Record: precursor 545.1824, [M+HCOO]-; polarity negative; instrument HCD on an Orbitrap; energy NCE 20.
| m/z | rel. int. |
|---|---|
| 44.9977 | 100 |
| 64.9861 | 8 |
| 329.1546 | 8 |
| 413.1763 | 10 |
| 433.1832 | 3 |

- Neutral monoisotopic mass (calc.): 500.1844
- Formulas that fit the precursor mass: C25H31F3O5S (-0.5 ppm), C14H27F6N8O3P (-1.2 ppm), C18H35ClF2O11 (+1.2 ppm), C16H30F6N6OS2 (+3.1 ppm), C23H25FN6O6 (+4.5 ppm); 189 CHNOPSFCl formulas within 5 ppm
- Composition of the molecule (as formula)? C25H31F3O5S
- Major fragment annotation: 413.1763 C22H28F3O2S-; 64.9861 CH2FS-; 44.9977 CHO2-
- Is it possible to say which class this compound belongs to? Steroids and steroid derivatives / Steroid esters
- Proposed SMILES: CCC(=O)OC1(C(=O)SCF)C(C)CC2C3CC(F)C4=CC(=O)C=CC4(C)C3(F)C(O)CC21C
- What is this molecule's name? Fluticasone propionate
